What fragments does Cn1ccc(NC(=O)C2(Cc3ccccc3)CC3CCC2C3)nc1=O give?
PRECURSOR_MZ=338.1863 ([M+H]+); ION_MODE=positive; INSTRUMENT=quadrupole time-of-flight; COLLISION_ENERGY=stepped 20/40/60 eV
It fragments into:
<peak mz="67.055" i="2"/>
<peak mz="79.055" i="5"/>
<peak mz="81.071" i="15"/>
<peak mz="91.055" i="33"/>
<peak mz="105.071" i="4"/>
<peak mz="115.055" i="3"/>
<peak mz="117.070" i="27"/>
<peak mz="128.063" i="5"/>
<peak mz="129.070" i="7"/>
<peak mz="143.086" i="18"/>
<peak mz="185.133" i="100"/>
<peak mz="338.187" i="14"/>
Collision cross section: 180.3
